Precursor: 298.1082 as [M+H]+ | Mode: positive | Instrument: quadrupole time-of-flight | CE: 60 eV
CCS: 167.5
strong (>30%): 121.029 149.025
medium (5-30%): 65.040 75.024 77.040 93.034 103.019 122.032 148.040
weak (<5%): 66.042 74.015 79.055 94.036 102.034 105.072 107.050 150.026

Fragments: 149.025 C8H5O3+; 148.040 C8H6NO2+; 121.029 C7H5O2+; 103.019 C7H3O+; 93.034 C6H5O+; 77.040 C6H5+; 75.024 C6H3+; 65.040 C5H5+
Formula: C17H15NO4
Smiles: O=C(O)c1cccc(C(=O)N2CCOc3ccccc3C2)c1
Name: 3-(2,3,4,5-tetrahydro-1,4-benzoxazepine-4-carbonyl)benzoic acid
